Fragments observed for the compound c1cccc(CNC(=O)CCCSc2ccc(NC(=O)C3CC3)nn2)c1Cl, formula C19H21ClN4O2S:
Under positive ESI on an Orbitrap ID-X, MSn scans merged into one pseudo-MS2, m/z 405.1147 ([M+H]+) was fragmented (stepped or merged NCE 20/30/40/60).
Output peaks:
63.023 ... 8%; 65.038 ... 2%; 72.984 ... 6%; 89.038 ... 20%; 90.046 ... 9%; 99.000 ... 10%; 125.015 ... 100%; 210.068 ... 64%; 405.115 ... 3%
